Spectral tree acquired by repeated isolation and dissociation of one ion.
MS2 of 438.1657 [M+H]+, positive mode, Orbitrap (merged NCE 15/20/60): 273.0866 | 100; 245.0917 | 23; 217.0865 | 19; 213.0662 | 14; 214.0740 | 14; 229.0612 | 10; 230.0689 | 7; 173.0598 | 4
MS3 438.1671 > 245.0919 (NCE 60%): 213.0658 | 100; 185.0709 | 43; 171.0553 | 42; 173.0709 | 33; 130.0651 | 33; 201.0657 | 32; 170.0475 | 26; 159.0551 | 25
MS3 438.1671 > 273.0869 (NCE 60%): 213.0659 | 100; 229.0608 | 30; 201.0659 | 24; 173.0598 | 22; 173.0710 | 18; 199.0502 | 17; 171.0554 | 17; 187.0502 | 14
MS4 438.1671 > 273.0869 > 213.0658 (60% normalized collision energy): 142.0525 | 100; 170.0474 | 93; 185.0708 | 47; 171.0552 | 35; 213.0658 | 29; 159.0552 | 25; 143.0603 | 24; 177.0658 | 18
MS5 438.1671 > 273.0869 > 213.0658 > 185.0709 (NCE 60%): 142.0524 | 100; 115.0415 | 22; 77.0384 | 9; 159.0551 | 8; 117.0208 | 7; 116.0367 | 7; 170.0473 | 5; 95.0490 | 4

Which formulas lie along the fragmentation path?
C23H24N3O6+ -(C10H11NO3)-> C13H13N2O3+
C23H24N3O6+ -(C9H11NO2)-> C14H13N2O4+ -(C2H4O2)-> C12H9N2O2+ -(CO)-> C11H9N2O+
FORMULA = C23H23N3O6
SMILES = COc1ccc(-c2ccc(=O)n(CC(=O)NC(Cc3ccccc3)C(=O)O)n2)cc1OC
